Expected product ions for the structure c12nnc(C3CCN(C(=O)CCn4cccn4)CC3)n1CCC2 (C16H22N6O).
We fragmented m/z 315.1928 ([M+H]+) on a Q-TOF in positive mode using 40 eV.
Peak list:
productMz = [193.146,247.156,123.055,69.045,176.119,96.081,191.130,110.072];
intensity = [100,85,53,9,7,7,7,7];
ion = ["C10H17N4+","C13H19N4O+","C6H7N2O+","C3H5N2+","C10H14N3+","C6H10N+","C10H15N4+","C5H8N3+"]
CCS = 168.2
